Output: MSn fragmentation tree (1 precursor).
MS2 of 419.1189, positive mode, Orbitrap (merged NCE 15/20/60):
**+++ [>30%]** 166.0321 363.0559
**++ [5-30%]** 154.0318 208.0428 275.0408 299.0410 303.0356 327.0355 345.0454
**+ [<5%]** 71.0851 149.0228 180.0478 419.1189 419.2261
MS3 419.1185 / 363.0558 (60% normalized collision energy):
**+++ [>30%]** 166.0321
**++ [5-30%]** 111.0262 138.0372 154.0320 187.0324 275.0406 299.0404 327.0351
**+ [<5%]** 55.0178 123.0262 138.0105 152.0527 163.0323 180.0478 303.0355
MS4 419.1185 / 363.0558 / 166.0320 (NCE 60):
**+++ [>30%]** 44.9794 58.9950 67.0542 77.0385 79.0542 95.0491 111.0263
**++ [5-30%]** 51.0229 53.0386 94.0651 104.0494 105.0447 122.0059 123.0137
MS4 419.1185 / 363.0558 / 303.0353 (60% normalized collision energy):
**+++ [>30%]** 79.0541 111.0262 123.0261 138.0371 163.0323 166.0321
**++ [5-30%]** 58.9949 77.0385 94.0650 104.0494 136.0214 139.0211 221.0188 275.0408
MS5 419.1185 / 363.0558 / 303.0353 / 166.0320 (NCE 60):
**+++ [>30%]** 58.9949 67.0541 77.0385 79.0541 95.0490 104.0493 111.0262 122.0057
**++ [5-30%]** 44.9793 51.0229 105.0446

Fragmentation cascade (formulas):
C21H24ClN2O3S+, minus C4H8 gives C17H16ClN2O3S+, minus C9H8ClNO2 gives C8H8NOS+
C21H24ClN2O3S+, minus C4H8 gives C17H16ClN2O3S+, minus C2H4O2 gives C15H12ClN2OS+, minus C7H4ClN gives C8H8NOS+
- Which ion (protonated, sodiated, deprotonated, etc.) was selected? [M+H]+
- Suggest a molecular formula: C21H23ClN2O3S
- Give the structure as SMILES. Cc1sc2c(c1C)C(c1ccc(Cl)cc1)=NC(CC(=O)OC(C)(C)C)C(=O)N2
